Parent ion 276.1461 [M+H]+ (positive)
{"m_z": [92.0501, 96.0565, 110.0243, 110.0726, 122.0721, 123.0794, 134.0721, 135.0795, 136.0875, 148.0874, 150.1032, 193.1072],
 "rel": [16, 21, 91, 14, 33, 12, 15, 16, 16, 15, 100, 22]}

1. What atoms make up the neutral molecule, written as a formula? C13H17N5O2
2. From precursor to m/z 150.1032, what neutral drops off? C5H6N2O2
3. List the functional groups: amide; piperidine
4. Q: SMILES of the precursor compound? Cc1nc(C2CCCCN2C(=O)c2cc(C)on2)n[nH]1
5. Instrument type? Bruker timsTOF Pro 2
6. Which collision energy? 40 eV
7. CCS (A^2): 165.1
